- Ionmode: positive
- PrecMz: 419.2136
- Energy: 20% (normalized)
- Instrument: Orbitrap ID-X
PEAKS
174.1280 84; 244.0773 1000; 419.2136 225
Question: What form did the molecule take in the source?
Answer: [M+H]+
Question: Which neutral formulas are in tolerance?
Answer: C26H27FN2O2 (+1.6 ppm), C21H28ClFN6 (+3.6 ppm), C17H33ClF2N2O5 (+4.1 ppm); 57 CHNOPSFCl formulas within 5 ppm
Question: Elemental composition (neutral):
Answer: C26H27FN2O2
Question: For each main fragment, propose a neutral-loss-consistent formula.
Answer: 244.0773 C14H11FNO2+, 174.1280 C12H16N+
Question: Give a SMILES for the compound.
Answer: Cc1cc(C)cc(C2CCCN2Cc2ccc(Oc3ccc(C(N)=O)cc3F)cc2)c1
Question: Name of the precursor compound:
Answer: Aticaprant
